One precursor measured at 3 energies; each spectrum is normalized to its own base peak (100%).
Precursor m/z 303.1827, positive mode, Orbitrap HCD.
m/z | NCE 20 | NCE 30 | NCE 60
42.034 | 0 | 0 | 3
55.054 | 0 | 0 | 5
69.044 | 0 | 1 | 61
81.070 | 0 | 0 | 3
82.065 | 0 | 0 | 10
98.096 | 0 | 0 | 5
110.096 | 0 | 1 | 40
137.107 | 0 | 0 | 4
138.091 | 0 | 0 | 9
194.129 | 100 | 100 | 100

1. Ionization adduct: [M+H]+
2. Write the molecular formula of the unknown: C16H22N4O2
3. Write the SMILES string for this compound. Cc1cc(OCC2CCN(Cc3nc(C)no3)CC2)ccn1
